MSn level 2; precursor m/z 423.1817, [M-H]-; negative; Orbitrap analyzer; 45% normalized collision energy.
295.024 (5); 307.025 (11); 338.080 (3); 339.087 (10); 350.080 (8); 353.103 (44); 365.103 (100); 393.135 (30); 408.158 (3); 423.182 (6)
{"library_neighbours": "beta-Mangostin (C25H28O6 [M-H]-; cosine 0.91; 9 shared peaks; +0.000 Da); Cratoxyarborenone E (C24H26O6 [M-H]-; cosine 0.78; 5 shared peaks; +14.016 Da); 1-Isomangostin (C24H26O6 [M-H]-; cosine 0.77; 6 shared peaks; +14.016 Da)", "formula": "C25H28O6", "fragments": "393.135 C23H21O6-; 353.103 C20H17O6-; 339.087 C19H15O6-; 338.080 C19H14O6-", "rdbe": "12", "class": "Organoheterocyclic compounds > Benzopyrans", "np_class": "Shikimates and Phenylpropanoids > Xanthones", "smiles": "COc1cc2oc3cc(O)c(CC=C(C)C)c(O)c3c(=O)c2c(CC=C(C)C)c1OC", "name": "Cowaxanthone B"}
